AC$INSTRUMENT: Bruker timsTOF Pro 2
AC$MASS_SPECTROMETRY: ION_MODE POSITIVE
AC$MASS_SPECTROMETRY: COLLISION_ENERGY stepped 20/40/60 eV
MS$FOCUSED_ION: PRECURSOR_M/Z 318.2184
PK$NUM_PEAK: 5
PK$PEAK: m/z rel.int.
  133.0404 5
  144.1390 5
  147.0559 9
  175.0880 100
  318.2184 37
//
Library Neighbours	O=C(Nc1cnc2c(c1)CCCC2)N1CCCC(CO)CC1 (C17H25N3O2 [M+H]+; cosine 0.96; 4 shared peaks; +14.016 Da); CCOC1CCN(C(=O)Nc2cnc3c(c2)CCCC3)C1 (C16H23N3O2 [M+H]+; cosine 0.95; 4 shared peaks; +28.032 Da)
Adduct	[M+H]+
Formula	C18H27N3O2
Smiles	CC(C)COC1CCN(C(=O)Nc2cnc3c(c2)CCCC3)C1
